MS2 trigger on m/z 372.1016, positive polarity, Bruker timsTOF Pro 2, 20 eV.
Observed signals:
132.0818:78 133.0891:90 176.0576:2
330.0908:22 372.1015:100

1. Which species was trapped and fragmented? [M+H]+
2. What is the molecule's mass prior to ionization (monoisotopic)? 371.0940
3. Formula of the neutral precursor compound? C18H17N3O4S
4. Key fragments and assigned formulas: 330.0908 C16H16N3O3S+; 133.0891 C9H11N+; 132.0818 C9H10N+
5. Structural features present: lactam, aniline nitrogen, sulfonamide, benzene ring
6. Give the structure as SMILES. O=C1CC(=O)Nc2cc(S(=O)(=O)N3CCCc4ccccc43)ccc2N1
7. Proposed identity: 7-(1,2,3,4-tetrahydroquinoline-1-sulfonyl)-2,3,4,5-tetrahydro-1H-1,5-benzodiazepine-2,4-dione
